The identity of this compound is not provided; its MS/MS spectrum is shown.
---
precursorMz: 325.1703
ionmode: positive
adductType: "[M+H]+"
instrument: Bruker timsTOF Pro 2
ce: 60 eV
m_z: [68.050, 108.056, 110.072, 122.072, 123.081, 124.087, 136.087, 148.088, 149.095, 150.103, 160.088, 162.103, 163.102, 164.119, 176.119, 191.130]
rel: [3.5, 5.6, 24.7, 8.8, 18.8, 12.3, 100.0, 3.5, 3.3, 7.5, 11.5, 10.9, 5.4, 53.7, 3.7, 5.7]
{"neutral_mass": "324.1620", "precursor_ion": "C15H25N4O2S+", "fragments": "164.119 C9H14N3+; 160.088 C9H10N3+; 136.087 C7H10N3+; 124.087 C6H10N3+; 110.072 C5H8N3+", "formula": "C15H24N4O2S", "rdbe": "6", "groups": "sulfonamide, piperidine", "name": "1-cyclobutylmethanesulfonyl-3-{5H,6H,7H-pyrrolo[2,1-c][1,2,4]triazol-3-yl}piperidine", "smiles": "O=S(=O)(CC1CCC1)N1CCCC(c2nnc3n2CCC3)C1"}
